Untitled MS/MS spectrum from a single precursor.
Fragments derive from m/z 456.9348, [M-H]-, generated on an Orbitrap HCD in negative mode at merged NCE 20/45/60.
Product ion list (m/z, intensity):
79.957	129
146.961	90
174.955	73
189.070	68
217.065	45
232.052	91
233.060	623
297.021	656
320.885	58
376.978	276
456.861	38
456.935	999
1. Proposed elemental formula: C16H10O10S3
2. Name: 8-Hydroxypyrene-1,3,6-trisulfonic acid
3. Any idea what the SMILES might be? O=S(=O)(O)c1cc(O)c2ccc3c(S(=O)(=O)O)cc(S(=O)(=O)O)c4ccc1c2c34
